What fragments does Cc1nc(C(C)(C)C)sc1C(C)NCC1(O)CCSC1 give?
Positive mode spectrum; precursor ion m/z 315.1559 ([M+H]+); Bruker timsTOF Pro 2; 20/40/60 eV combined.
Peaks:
# dominant (> 30 %)
156.085 [C8H14NS+] 315.156 [C15H27N2OS2+]
# intermediate (5–30 %)
100.022 [C4H6NS+] 126.038 [C6H8NS+] 140.053 [C7H10NS+] 141.061 [C7H11NS+] 158.081 182.100 [C10H16NS+]
# minor (≤ 5 %)
73.011 [C3H5S+] 101.042 [C5H9S+] 160.080 [C7H14NOS+]
